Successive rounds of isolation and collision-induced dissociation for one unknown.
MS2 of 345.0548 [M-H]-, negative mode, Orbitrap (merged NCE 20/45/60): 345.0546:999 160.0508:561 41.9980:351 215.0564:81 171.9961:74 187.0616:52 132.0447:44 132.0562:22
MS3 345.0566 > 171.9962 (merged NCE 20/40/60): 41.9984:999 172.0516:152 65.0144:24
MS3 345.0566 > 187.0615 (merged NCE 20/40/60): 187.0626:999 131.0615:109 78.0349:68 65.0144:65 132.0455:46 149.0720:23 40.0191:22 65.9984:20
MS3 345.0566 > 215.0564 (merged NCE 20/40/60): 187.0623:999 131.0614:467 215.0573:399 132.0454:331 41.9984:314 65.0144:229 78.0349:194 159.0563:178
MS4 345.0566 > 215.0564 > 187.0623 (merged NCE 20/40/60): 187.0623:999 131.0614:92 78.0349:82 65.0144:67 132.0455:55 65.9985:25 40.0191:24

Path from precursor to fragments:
C16H11ClFN4O2- -(C7H4ClFO)-> C9H7N4O-
C16H11ClFN4O2- -(C6H4ClF)-> C10H7N4O2- -(CO)-> C9H7N4O-
1. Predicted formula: C16H12ClFN4O2
2. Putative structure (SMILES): O=C(c1cc(F)ccc1Cl)N1CCc2nc3cc[nH]n3c(=O)c2C1
